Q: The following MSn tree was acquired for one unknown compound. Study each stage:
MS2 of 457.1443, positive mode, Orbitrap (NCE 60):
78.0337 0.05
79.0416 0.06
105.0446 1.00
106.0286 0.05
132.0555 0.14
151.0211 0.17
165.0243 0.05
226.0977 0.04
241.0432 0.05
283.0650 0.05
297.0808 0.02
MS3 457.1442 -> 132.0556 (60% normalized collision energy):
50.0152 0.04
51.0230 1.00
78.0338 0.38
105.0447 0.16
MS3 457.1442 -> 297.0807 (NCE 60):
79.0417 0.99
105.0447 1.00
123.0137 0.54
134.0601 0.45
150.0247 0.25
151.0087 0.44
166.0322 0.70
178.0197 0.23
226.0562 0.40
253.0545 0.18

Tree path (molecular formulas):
C24H21N6O2S+ -(C9H8N2O)-> C15H13N4OS+
adduct	[M+H]+
formula	C24H20N6O2S
class	Organoheterocyclic compounds > Azoles > Oxadiazoles
smiles	COc1ccc(-n2c(SCc3nc(-c4ccc(C)cc4)no3)nnc2-c2ccncc2)cc1
name	JW74
